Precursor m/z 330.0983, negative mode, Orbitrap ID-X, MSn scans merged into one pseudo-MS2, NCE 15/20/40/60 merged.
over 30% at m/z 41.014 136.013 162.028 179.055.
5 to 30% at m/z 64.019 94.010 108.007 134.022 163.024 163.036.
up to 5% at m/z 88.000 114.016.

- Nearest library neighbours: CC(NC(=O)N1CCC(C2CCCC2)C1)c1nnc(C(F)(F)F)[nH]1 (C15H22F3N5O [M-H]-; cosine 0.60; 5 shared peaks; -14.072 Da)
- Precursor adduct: [M-H]-
- Calculate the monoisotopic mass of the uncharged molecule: 331.1056
- Which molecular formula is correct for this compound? C13H13F4N5O
- What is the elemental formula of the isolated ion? C13H12F4N5O-
- Major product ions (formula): 179.055 C5H6F3N4-; 163.024 C4H2F3N4-; 162.028 C5H3F3N3-; 136.013 C3HF3N3-; 41.014 CHN2-
- Proposed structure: Cc1cccc(NC(=O)NC(C)c2nc(C(F)(F)F)n[nH]2)c1F
